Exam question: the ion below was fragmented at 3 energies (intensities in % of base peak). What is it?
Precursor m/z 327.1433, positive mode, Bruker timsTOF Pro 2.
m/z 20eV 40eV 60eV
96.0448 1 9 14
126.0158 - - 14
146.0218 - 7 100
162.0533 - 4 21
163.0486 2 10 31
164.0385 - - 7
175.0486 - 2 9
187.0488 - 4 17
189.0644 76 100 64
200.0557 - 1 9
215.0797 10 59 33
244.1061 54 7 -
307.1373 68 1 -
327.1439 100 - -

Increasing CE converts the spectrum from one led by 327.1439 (C15H18F3N4O+) to one led by 146.0218 (C6H3F3N+).
{"adduct": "[M+H]+", "formula": "C15H17F3N4O", "name": "1-[(3-methyl-1,2-oxazol-5-yl)methyl]-4-[5-(trifluoromethyl)pyridin-2-yl]piperazine", "smiles": "Cc1cc(CN2CCN(c3ccc(C(F)(F)F)cn3)CC2)on1"}
